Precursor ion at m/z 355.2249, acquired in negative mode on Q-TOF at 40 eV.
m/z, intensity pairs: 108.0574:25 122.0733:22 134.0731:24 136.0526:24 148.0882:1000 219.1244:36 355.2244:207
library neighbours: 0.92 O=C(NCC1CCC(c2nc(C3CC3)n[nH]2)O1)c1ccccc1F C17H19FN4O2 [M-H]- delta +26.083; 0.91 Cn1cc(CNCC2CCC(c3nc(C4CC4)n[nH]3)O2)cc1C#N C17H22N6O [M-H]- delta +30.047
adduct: [M-H]-
candidate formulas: C19H28N6O (-0.8 ppm), C11H30ClFN10 (-1.6 ppm), C14H28F4N6 (+2.9 ppm), C12H33N6O4P (+5.9 ppm); 28 CHNOPSFCl formulas within 10 ppm
formula: C19H28N6O
precursor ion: C19H27N6O-
fragments: 219.1244 C11H15N4O-, 148.0882 C8H10N3-
smiles: c1cc(CNCC2CCC(c3nc(C4CC4)n[nH]3)O2)n(CC2CCC2)n1
